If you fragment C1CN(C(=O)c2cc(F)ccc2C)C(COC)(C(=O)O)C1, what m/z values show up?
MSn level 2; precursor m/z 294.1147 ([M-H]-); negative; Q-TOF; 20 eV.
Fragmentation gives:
Peak m/z|int|Annotation
82.0651|3|C5H8N-
149.0406|14|C9H6FO-
163.0563|4|C10H8FO-
175.0567|4|C11H8FO-
189.0719|4|C12H10FO-
190.0667|14|
190.1038|51|C12H13FN-
198.0914|3|C13H12NO-
200.0883|15|C13H11FN-
202.0675|44|C12H9FNO-
216.0823|4|C13H11FNO-
218.0984|100|C13H13FNO-
294.1160|19|C15H17FNO4-
Collision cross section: 164.0
